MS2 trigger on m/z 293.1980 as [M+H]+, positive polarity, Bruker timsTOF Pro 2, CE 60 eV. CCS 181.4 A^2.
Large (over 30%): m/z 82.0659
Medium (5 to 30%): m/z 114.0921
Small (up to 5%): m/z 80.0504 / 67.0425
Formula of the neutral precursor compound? C15H24N4O2
Functional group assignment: amide, methoxy, tertiary amine, pyrrolidine, pyrimidine
Putative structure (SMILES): COC1CC(C(=O)Nc2cnc(C(C)(C)C)nc2)N(C)C1
Annotated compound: (2S,4S)-N-(2-tert-butylpyrimidin-5-yl)-4-methoxy-1-methylpyrrolidine-2-carboxamide
